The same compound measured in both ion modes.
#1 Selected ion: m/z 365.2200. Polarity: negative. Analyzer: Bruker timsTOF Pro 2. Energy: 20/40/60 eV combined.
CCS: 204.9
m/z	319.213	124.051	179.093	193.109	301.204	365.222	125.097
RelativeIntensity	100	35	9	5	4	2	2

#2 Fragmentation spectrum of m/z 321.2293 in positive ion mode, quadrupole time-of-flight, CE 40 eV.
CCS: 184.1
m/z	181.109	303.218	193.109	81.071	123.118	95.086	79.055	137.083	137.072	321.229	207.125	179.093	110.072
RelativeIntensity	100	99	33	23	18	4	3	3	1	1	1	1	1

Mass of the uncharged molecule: 320.2218 from 365.2200 as [M+HCOO]-, 320.2220 from 321.2293 as [M+H]+.
{"formula": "C17H28N4O2", "fragments": "from the [M+H]+ precursor, 303.218 C17H27N4O+; 193.109 C9H13N4O+; 181.109 C8H13N4O+; 123.118 C9H15+; 81.071 C6H9+", "smiles": "CC1(C)CCCC(O)(CNc2cc(N3CCOCC3)ncn2)C1"}
